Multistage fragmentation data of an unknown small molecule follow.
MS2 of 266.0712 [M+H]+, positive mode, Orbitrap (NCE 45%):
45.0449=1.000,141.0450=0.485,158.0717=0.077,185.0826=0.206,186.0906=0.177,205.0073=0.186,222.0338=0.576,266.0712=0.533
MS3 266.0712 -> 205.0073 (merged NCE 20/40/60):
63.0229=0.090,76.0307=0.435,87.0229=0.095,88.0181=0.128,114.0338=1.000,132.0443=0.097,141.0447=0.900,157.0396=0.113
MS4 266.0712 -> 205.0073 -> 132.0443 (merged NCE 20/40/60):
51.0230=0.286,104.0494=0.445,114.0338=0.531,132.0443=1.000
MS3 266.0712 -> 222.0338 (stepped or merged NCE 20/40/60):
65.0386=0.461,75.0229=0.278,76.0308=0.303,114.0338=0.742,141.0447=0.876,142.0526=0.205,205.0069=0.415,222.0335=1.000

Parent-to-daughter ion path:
C10H12N5O2S+ -(CH7N3)-> C9H5N2O2S+
C10H12N5O2S+ -(CH4N2)-> C9H8N3O2S+
Question: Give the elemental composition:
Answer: C10H11N5O2S
Question: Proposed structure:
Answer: Nc1cc(Nc2ccc(S(N)(=O)=O)cc2)ncn1
Question: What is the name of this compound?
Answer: 4-[(6-AMINO-4-PYRIMIDINYL)AMINO]BENZENESULFONAMIDE
